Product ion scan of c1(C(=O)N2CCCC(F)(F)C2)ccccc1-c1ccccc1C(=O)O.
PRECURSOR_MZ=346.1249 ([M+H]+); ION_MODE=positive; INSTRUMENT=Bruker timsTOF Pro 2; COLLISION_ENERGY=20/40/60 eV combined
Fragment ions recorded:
148.0575 [100%]; 328.1151 [95%]; 85.0449 [48%];
128.0512 [17%]; 181.0654 [14%]; 108.0448 [14%];
80.0497 [9%]; 153.0705 [7%]; 106.0467 [7%];
77.0198 [6%]; 152.0626 [5%]; 100.0197 [5%];
346.1253 [5%]; 76.0195 [4%]; 225.0550 [4%];
100.0559 [4%]
